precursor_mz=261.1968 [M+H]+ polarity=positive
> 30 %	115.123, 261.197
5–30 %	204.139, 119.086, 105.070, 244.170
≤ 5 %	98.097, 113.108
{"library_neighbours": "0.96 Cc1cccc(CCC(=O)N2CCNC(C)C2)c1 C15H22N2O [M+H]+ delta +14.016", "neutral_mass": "260.1889", "formula": "C16H24N2O", "fragments": "244.170 C16H22NO+; 204.139 C13H18NO+; 119.086 C9H11+; 115.123 C6H15N2+; 105.070 C8H9+", "neutral_losses": "H3N (ammonia) to 244.170", "smiles": "C1C(C)NC(C)CN1C(=O)CCc1ccccc1C", "instrument": "Bruker timsTOF Pro 2", "collision_energy": "20 eV", "ccs": "159.1"}
